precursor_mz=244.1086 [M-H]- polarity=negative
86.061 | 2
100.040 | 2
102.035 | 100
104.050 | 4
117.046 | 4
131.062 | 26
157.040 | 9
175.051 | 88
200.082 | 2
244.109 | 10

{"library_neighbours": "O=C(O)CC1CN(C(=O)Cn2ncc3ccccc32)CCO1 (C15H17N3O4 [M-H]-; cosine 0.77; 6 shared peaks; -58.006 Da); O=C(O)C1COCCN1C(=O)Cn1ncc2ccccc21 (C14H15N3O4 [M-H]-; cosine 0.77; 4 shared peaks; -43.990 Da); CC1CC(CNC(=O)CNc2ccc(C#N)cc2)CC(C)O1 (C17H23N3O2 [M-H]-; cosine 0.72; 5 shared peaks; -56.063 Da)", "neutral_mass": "245.1164", "candidate_formulas": "C8H16ClN7 (+1.2 ppm), C13H15N3O2 (-2.2 ppm), C9H11N9 (+8.7 ppm), C12H20ClNO2 (-9.7 ppm); 11 CHNOPSFCl formulas within 10 ppm", "formula": "C13H15N3O2", "fragments": "157.040 C9H5N2O-; 131.062 C8H7N2-; 117.046 C7H5N2-; 104.050 C7H6N-; 102.035 C7H4N-", "smiles": "N#Cc1ccc(NCC(=O)N2CCOCC2)cc1", "name": "4-{[2-(morpholin-4-yl)-2-oxoethyl]amino}benzonitrile", "instrument": "Bruker timsTOF Pro 2", "collision_energy": "20/40/60 eV combined", "ccs": "156.3"}
